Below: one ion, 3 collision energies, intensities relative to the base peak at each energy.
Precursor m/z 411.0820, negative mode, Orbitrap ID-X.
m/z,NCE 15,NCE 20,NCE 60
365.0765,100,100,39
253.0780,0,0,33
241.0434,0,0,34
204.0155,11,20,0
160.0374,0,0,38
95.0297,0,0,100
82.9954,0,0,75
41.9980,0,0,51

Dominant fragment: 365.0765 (C20H14FN2O2S-) at low energy, 95.0297 (C6H4F-) at high energy.
{"adduct": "[M+HCOO]-", "fragments": "365.0765 C20H14FN2O2S-; 253.0780 C15H10FN2O-; 241.0434 C13H9N2OS-; 95.0297 C6H4F-; 82.9954 C4H3S-; 41.9980 CNO-", "formula": "C20H15FN2O2S", "smiles": "O=C(Nc1ccc2c(c1)N(C(=O)c1cccs1)CC2)c1ccc(F)cc1"}
